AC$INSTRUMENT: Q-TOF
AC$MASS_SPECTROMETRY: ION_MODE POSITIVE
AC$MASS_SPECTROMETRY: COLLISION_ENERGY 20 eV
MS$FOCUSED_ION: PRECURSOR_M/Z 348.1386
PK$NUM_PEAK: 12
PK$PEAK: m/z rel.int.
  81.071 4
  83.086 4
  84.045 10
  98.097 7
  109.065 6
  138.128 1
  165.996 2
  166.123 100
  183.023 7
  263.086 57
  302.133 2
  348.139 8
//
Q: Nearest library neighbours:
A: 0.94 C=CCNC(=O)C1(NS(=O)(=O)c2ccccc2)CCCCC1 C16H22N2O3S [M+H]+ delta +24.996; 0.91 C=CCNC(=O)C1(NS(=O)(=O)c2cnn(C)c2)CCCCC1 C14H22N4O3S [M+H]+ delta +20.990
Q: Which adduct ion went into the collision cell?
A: [M+H]+
Q: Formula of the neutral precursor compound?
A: C17H21N3O3S
Q: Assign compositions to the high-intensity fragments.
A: 263.086 C13H15N2O2S+, 166.123 C10H16NO+, 109.065 C7H9O+, 98.097 C6H12N+, 84.045 C4H6NO+, 83.086 C6H11+, 81.071 C6H9+
Q: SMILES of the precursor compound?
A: C=CCNC(=O)C1(NS(=O)(=O)c2ccc(C#N)cc2)CCCCC1
